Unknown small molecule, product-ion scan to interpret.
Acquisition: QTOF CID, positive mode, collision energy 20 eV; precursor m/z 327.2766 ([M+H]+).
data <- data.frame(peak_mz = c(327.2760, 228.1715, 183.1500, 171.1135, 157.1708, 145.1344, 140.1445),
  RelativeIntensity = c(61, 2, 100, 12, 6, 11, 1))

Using [M+H]+, the arithmetic 327.2766 - 1.0073 gives 326.2693 Da for M.
Filtering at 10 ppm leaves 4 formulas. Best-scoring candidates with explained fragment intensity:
C17H34N4O2 +3.5 ppm, 100%
C12H32F2N8 -7.6 ppm, 5%
C10H31FN10O +8.2 ppm, 13%
C22H34N2 -8.8 ppm, 6%
Highest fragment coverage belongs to C17H34N4O2, which deviates by +3.5 ppm and has RDBE 3.
Observed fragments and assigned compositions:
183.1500 C10H19N2O+, loss of C7H16N2O
171.1135 C8H15N2O2+, loss of C9H20N2
157.1708 C9H21N2+, loss of C8H14N2O2
145.1344 C7H17N2O+, loss of C10H18N2O
Give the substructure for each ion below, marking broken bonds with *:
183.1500 *C(=O)NC(C)CN1CCCCCC1
171.1135 *C(=O)NCCN1CCCOCC1
157.1708 *NC(C)CN1CCCCCC1
145.1344 *NCCN1CCCOCC1
What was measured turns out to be CC(CN1CCCCCC1)NC(=O)NCCN1CCCOCC1, i.e. C17H34N4O2.
